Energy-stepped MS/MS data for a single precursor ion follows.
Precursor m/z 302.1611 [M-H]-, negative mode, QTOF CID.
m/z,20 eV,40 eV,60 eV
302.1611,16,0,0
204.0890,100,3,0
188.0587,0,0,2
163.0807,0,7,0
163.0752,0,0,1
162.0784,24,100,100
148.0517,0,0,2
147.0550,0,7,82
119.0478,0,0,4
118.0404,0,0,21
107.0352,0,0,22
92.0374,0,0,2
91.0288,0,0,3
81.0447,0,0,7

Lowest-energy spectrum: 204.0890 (C9H10N5O-) on top. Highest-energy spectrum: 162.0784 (C7H8N5-) on top.
What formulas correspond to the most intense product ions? 204.0890 C9H10N5O-, 162.0784 C7H8N5-, 118.0404 C6H4N3-
Molecular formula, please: C15H21N5O2
SMILES: Cn1ccnc1-c1cc(NC(=O)CC2(O)CCCCC2)[nH]n1
